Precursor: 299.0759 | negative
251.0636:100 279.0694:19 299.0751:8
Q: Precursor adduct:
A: [M-H]-
Q: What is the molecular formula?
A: C15H10F2N4O
Q: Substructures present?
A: amide, benzene ring, aryl fluoride
Q: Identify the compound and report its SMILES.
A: O=C(Nc1ccc(F)cc1F)c1cccc(-n2ccnn2)c1
Q: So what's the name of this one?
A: N-(2,4-difluorophenyl)-3-(1H-1,2,3-triazol-1-yl)benzamide
Q: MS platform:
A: Bruker timsTOF Pro 2
Q: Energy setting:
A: 20 eV
Q: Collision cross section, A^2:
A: 166.2
